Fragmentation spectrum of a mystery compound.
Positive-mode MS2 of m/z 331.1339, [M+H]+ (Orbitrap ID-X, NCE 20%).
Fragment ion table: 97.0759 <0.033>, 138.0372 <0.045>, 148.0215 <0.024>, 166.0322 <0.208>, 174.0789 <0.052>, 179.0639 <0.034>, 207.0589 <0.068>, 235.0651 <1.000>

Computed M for [M+H]+: 331.1339 - 1.0073 = 330.1266
Against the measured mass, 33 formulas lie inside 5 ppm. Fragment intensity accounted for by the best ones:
C15H18N6OS +1.0 ppm, 100%
C12H19FN6O2S -2.4 ppm, 100%
C13H23N4O2PS -4.0 ppm, 100%
Rather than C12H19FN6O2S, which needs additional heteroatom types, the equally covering C15H18N6OS is selected (+1.0 ppm, RDBE 10).
Interpretation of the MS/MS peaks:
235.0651 C10H11N4OS+, loss of C5H8N2
179.0639 C9H11N2S+, loss of C6H8N4O
138.0372 C7H8NS+, loss of C8H11N5O
97.0759 C5H9N2+, loss of C10H10N4OS
Fragments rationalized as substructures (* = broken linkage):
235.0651 *C(CNC(=O)c1cn(C)nn1)c1cccs1
97.0759 *n1nc(C)cc1C
Conclusion: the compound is Cc1cc(C)n(C(CNC(=O)c2cn(C)nn2)c2cccs2)n1, formula C15H18N6OS.
